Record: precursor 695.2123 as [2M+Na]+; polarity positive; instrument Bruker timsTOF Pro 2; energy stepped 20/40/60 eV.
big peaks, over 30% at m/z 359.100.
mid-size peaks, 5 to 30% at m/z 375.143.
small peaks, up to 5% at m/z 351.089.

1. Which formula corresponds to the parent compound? C19H16N2O4
2. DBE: 13
